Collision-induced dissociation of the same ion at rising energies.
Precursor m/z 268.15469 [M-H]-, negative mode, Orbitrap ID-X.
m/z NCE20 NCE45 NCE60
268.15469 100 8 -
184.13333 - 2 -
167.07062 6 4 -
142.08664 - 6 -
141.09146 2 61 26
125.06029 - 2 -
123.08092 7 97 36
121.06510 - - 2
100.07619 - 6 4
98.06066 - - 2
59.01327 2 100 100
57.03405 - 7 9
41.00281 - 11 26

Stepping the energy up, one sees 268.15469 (C14H22NO4-) lose its lead to 59.01327 (C2H3O2-).
FORMULA	C14H23NO4
SMILES	CC1COCCN1C(=O)CC1(CC(=O)O)CCCC1
